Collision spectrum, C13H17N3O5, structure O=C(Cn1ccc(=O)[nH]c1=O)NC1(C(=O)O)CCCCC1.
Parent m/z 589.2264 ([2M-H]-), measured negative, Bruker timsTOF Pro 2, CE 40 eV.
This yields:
strong (>30%): 294.110 251.104
medium (5-30%): 207.114 151.015
weak (<5%): 168.067 111.019 142.087 250.120
